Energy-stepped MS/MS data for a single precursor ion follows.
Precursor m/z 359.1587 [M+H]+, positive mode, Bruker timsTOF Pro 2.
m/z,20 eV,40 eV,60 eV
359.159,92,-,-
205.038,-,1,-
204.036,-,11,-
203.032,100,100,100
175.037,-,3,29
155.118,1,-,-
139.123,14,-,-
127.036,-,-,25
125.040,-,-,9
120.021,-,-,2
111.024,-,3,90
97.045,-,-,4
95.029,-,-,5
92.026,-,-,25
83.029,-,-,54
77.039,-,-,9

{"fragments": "203.032 C9H6F3O2+; 175.037 C8H6F3O+; 139.123 C8H15N2+; 127.036 C7H5F2+; 92.026 C6H4O+", "formula": "C17H21F3N2O3", "smiles": "NC(=O)CCC1CCN(C(=O)c2ccc(OCC(F)(F)F)cc2)CC1", "name": "3-{1-[4-(2,2,2-trifluoroethoxy)benzoyl]piperidin-4-yl}propanamide"}
